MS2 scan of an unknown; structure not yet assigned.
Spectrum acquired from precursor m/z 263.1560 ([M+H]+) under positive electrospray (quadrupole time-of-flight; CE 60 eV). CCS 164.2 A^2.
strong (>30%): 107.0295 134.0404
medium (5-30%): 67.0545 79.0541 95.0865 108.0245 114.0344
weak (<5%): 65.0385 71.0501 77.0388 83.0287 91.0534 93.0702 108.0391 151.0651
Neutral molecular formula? C15H19FN2O. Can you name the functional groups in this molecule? secondary amine; nitrile; benzene ring; aryl fluoride. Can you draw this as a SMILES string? CC(NCc1ccc(F)c(C#N)c1)C1CCOCC1.
